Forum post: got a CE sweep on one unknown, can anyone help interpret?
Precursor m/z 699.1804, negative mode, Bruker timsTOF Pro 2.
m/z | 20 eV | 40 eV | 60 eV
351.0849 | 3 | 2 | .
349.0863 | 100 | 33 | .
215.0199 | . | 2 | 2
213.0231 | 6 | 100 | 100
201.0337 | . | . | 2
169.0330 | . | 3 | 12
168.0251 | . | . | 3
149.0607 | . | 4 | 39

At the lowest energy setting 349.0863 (C16H17N2O5S-) is the base peak; at the highest, 213.0231 (C9H9O4S-) is.
Ion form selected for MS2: [2M-H]-
MS2 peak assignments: 349.0863 C16H17N2O5S-; 213.0231 C9H9O4S-; 169.0330 C8H9O2S-; 149.0607 C9H9O2-
Neutral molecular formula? C16H18N2O5S
Structural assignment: Cc1cc(C)c(S(=O)(=O)Nc2c(C)noc2C2CC2)cc1C(=O)O
